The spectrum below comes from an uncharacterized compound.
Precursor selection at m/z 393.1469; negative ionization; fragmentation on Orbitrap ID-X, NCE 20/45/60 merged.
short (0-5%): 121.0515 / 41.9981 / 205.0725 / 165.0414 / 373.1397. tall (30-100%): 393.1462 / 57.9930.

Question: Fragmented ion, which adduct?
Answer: [M-H]-
Question: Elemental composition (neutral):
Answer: C20H19FN6O2
Question: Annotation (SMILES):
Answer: O=C(NO)c1cnc(N2CC3C(C2)C3NCc2ccc3cc(F)ccc3n2)nc1
Question: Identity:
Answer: Nanatinostat
